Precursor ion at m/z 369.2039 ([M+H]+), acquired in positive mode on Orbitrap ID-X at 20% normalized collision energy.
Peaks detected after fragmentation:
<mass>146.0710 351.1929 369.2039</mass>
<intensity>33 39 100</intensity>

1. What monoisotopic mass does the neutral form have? 368.1961
2. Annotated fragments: 351.1929 C19H23N6O+; 146.0710 C8H8N3+
3. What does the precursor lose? H2O (water) to 351.1929
4. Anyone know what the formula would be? C19H24N6O2
5. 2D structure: CCn1nc2c(c1C(=O)NCc1nnc3ccc(C)cn13)CC(C)OC2C
